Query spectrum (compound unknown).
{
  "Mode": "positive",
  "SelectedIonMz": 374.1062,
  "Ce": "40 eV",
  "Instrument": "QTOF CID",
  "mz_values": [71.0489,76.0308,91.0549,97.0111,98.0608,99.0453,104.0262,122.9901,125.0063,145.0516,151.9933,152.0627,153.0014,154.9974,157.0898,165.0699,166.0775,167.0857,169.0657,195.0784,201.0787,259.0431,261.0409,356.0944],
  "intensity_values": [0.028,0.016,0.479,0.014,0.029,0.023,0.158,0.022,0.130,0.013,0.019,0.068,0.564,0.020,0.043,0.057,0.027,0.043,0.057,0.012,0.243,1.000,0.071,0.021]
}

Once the [M+H]+ adduct is accounted for, M = 374.1062 - 1.0073 = 373.0989 Da.
10 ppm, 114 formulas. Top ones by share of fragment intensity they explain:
C9H15ClF3N9O2 0.0 ppm, 96%
C12H19N7O3S2 -0.4 ppm, 98%
C17H13F2N5O3 +0.7 ppm, 97%
C19H19NO5S +1.4 ppm, 98%
C17H21F2NO2S2 +2.0 ppm, 98%
Although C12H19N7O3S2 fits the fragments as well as C19H19NO5S does, the formula is C19H19NO5S (+1.4 ppm, RDBE 11).
With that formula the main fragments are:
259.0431 C14H11O3S+, loss of C5H9NO2
157.0898 C11H11N+, loss of C8H9O5S
153.0014 C7H5O2S+, loss of C12H15NO3
125.0063 C6H5OS+, loss of C13H15NO4
104.0262 C7H4O+, loss of C12H16NO4S
91.0549 C7H7+, loss of C12H13NO5S; benzyl/tropylium
Substructure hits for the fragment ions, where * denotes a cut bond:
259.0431 *C(=O)c1cccc(S(=O)(=O)Cc2ccccc2)c1
153.0014 *S(=O)(=O)Cc1ccccc1
104.0262 *C(=O)c1cccc(*)c1
91.0549 *Cc1ccccc1
The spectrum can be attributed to (1s,3s)-3-(3-phenylmethanesulfonylbenzamido)cyclobutane-1-carboxylic acid, C19H19NO5S, O=C(NC1CC(C(=O)O)C1)c1cccc(S(=O)(=O)Cc2ccccc2)c1.
